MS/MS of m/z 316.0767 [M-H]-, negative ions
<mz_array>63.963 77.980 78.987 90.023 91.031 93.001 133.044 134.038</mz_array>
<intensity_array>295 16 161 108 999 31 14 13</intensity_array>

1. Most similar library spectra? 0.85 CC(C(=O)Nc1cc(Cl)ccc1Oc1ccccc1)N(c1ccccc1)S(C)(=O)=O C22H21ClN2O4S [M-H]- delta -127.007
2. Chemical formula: C15H15N3O3S
3. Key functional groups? amide, sulfone, nitrile, benzene ring
4. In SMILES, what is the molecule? CS(=O)(=O)CC(NC(=O)c1cc(C#N)c[nH]1)c1ccccc1
5. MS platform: Bruker timsTOF Pro 2
6. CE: 60 eV
7. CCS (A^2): 175.2
